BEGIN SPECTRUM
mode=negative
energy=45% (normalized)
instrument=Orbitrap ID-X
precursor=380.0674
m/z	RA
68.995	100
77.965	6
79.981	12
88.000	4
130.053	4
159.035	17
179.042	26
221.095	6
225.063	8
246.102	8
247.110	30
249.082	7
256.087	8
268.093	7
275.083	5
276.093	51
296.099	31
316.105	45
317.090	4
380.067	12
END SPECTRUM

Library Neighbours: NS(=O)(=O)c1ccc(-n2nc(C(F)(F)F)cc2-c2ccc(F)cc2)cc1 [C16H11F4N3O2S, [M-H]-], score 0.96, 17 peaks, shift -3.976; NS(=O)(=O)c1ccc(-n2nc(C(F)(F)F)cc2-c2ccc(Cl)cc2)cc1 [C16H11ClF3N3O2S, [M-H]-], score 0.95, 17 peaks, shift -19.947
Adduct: [M-H]-
Candidate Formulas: C12H17F2N5O3S2 (+1.5 ppm), C9H13ClF5N7O2 (+1.9 ppm), C17H14F3N3O2S (-3.2 ppm), C12H20N3O7PS (-3.4 ppm), C21H14F2NO2P (+4.3 ppm); 82 CHNOPSFCl formulas within 5 ppm
Formula: C17H14F3N3O2S
Precursor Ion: C17H13F3N3O2S-
Fragments: 268.093 C17H12F2N-; 79.981 H2NO2S-; 77.965 NO2S-; 68.995 CF3-
Class: Organoheterocyclic compounds > Azoles > Pyrazoles
Smiles: Cc1ccc(-c2cc(C(F)(F)F)nn2-c2ccc(S(N)(=O)=O)cc2)cc1
Name: celecoxib
